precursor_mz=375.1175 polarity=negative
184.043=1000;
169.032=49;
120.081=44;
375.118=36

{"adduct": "[M-H]-", "candidate_formulas": "C15H20N8S2 (-1.2 ppm), C12H29N2O5PS2 (-2.1 ppm), C19H21FN2O3S (-2.4 ppm), C12H21FN8OS2 (-4.3 ppm), C15H24ClF3O5 (-4.4 ppm); 67 CHNOPSFCl formulas within 5 ppm", "formula": "C19H21FN2O3S", "fragments": "120.081 C8H10N-", "smiles": "Cc1ccc(S(=O)(=O)NCC2CC(=O)N(c3ccc(F)cc3)C2)cc1C", "instrument": "Orbitrap ID-X", "collision_energy": "NCE 45%"}
